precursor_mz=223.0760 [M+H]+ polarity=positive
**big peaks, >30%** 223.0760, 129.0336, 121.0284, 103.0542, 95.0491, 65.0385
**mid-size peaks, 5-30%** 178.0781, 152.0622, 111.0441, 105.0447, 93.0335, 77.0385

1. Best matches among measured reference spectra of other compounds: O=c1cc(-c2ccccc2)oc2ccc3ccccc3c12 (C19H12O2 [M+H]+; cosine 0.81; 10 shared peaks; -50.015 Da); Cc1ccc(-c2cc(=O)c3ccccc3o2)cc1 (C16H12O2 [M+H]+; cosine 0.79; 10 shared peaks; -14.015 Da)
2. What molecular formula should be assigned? C15H10O2
3. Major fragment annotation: 178.0781 C14H10+; 129.0336 C9H5O+; 103.0542 C8H7+; 77.0385 C6H5+
4. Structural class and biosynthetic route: Shikimates and Phenylpropanoids / Flavonoids
5. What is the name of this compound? Flavone
6. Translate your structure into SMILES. O=c1cc(-c2ccccc2)oc2ccccc12
7. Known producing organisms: Salvia officinalis, Medicago sativa, Grindelia hirsutula, Grindelia camporum, among others
8. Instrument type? Orbitrap ID-X
9. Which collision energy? 60% (normalized)
